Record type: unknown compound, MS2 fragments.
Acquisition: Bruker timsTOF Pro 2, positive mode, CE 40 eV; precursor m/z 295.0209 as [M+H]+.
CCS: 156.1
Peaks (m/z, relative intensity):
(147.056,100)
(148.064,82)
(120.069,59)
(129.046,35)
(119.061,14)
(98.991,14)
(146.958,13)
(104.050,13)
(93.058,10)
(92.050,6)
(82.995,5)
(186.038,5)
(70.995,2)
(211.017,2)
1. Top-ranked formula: C12H10N2O3S2
2. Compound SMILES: s1cccc1S(=O)(=O)Nc1cccc2c1C(=O)NC2
